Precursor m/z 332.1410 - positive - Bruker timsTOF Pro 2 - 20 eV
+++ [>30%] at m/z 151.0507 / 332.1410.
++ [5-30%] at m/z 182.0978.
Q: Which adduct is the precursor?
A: [M+H]+
Q: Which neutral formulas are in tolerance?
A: C17H18FN3O3 (+1.5 ppm), C14H25ClF3NS (-3.4 ppm), C8H23FN7O2PS (-5.5 ppm), C10H21N9S2 (-7.3 ppm), C14H22FN3O3S (-8.7 ppm); 53 CHNOPSFCl formulas within 10 ppm
Q: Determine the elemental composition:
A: C17H18FN3O3
Q: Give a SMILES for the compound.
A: COc1ccc(NC(=O)N2CCOC(c3ccc(F)cc3)C2)cn1
